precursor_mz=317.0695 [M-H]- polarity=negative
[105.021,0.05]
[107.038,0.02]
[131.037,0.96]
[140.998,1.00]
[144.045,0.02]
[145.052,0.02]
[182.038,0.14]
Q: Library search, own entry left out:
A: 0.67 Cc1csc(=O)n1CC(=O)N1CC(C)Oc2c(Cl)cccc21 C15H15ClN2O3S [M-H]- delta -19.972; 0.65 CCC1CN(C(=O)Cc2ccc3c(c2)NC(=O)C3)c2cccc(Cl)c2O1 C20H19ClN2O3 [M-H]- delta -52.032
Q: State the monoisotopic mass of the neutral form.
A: 318.0771
Q: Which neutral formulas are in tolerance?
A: C16H15ClN2O3 (-1.1 ppm), C15H7FN8 (-3.1 ppm), C11H18ClF3N2OS (-4.0 ppm), C13H22Cl2F2S (-6.2 ppm), C9H17F3N4OS2 (-8.8 ppm); 74 CHNOPSFCl formulas within 10 ppm
Q: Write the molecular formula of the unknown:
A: C16H15ClN2O3
Q: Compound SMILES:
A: O=C(c1c[nH]c(C)cc1=O)N1CC(C)Oc2c(Cl)cccc21
Q: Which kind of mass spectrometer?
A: Bruker timsTOF Pro 2
Q: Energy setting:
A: 60 eV
Q: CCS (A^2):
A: 182.6
